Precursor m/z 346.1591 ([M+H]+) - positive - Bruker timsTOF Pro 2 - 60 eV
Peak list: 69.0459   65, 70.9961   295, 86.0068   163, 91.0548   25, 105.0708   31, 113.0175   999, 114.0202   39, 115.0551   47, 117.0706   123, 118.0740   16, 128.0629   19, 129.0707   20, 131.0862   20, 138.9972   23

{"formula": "C18H23N3O2S", "smiles": "COCc1csc(NC(=O)NCC2CCc3ccccc3CC2)n1"}
